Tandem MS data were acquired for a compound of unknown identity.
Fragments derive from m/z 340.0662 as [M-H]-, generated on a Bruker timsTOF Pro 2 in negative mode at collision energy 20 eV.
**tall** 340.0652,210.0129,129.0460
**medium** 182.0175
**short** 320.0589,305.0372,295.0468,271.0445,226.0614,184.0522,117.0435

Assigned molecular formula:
C18H13ClFN3O
Give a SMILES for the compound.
O=C(NC1CC1c1ccc(Cl)c(F)c1)c1ccnc2ccncc12
